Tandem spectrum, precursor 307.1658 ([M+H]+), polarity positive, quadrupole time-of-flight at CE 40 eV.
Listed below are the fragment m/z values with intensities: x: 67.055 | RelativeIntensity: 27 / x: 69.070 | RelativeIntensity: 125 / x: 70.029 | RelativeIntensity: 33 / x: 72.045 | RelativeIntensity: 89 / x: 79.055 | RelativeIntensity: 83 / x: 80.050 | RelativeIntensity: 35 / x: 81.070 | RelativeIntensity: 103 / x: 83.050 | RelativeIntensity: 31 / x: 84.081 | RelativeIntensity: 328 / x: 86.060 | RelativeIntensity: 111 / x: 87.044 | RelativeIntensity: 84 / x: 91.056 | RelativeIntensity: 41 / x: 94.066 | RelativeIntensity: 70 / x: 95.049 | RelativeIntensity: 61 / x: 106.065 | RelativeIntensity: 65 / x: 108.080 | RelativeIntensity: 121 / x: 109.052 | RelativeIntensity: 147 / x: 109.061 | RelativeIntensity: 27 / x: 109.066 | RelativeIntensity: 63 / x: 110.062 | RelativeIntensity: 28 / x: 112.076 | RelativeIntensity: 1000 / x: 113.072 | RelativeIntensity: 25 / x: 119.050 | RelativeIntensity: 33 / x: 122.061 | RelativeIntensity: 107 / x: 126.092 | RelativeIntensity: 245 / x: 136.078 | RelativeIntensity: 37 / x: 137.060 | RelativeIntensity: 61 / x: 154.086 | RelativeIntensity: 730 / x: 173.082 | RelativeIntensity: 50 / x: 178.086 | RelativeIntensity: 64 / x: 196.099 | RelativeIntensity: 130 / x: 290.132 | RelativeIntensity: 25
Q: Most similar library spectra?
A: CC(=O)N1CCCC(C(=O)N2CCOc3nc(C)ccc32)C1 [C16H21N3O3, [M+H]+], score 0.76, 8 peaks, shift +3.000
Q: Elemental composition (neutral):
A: C16H22N2O4
Q: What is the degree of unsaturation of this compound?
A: 7
Q: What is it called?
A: 7-{2-[2-(furan-2-yl)morpholin-4-yl]-2-oxoethyl}azepan-2-one
Q: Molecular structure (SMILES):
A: O=C1CCCCC(CC(=O)N2CCOC(c3ccco3)C2)N1
